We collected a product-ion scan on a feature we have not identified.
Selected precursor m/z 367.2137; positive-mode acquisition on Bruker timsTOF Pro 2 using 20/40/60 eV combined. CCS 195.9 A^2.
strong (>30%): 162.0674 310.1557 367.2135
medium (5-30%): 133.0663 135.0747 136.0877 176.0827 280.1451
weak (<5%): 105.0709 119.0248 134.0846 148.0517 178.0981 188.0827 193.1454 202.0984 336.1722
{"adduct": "[M+H]+", "formula": "C21H26N4O2", "smiles": "CN1CCN(c2ccc(NC(=O)CC3OCCc4ccccc43)cn2)CC1", "name": "2-(3,4-dihydro-1H-2-benzopyran-1-yl)-N-[6-(4-methylpiperazin-1-yl)pyridin-3-yl]acetamide"}
